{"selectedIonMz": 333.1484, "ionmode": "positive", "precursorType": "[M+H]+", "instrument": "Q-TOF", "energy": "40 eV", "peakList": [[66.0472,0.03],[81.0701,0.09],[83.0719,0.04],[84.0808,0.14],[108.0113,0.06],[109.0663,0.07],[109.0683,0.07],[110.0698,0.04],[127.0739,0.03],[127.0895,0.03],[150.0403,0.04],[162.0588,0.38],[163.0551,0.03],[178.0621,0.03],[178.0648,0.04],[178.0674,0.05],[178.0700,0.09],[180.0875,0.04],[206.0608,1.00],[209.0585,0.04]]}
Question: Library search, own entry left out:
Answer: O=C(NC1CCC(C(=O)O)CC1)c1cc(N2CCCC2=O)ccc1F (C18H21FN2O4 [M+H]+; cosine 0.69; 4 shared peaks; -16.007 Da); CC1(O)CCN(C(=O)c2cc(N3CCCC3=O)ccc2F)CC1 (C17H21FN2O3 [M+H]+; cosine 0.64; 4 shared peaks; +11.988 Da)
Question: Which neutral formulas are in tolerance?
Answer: C14H21F5O3 (+0.1 ppm), C14H24N2O5S (+1.6 ppm), C17H20F4O2 (+3.6 ppm), C16H22F2O5 (-7.2 ppm), C12H18F6N4 (-7.4 ppm); 58 CHNOPSFCl formulas within 10 ppm
Question: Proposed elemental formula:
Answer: C14H24N2O5S
Question: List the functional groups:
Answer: carboxylic acid, amide, sulfonamide, piperidine
Question: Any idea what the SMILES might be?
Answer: O=C(NC1CCN(S(C)(=O)=O)CC1)C1(C(=O)O)CCCCC1
